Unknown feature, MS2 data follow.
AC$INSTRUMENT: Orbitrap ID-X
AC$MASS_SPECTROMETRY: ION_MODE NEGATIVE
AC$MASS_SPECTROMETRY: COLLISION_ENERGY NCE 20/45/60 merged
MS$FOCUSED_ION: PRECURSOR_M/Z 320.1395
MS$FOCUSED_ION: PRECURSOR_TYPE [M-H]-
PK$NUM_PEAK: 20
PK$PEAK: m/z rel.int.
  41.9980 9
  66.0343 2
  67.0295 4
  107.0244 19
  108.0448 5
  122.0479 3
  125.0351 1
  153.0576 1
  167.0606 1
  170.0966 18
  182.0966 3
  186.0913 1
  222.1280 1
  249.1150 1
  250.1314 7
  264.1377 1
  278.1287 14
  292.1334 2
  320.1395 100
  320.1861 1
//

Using [M-H]-, the arithmetic 320.1395 + 1.0073 gives 321.1468 Da for M.
5 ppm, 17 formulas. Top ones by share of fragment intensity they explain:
C9H17F2N9O2 -1.7 ppm, 90%
C19H19N3O2 -3.0 ppm, 92%
C10H21FN7O2P -3.3 ppm, 92%
C11H21ClFN7O -3.9 ppm, 91%
Rather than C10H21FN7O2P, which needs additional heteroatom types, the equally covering C19H19N3O2 is selected (-3.0 ppm, RDBE 12).
Fragment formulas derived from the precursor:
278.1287 C17H16N3O-, loss of C2H2O
170.0966 C12H12N-, loss of C7H6N2O2
108.0448 C6H6NO-, loss of C13H12N2O
107.0244 C5H3N2O-, loss of C14H15NO
41.9980 CNO-, loss of C18H18N2O; cyanate
Fragment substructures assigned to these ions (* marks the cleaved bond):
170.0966 *c1cc(CCC)nc2ccccc12
108.0448 *N=Cc1ccc(C)o1
107.0244 *NN=Cc1ccc(*)o1
Solution: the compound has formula C19H19N3O2 and SMILES CCCc1cc(C(=O)NN=Cc2ccc(C)o2)c2ccccc2n1.
